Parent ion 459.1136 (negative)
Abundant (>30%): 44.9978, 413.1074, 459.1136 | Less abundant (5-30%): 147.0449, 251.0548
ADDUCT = [M+HCOO]-
FORMULA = C18H22O11
NEUTRAL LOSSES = CH2O2 (formic acid from the adduct) to 413.1074
NP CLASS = Terpenoids / Monoterpenoids
NAME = Asperuloside
SMILES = CC(=O)OCC1=CC2OC(=O)C3=COC(OC4OC(CO)C(O)C(O)C4O)C1C32
REPORTED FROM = Morinda citrifolia, Paederia scandens, Paederia foetida, Galium mollugo, among others
INSTRUMENT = Orbitrap ID-X
COLLISION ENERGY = NCE 15%
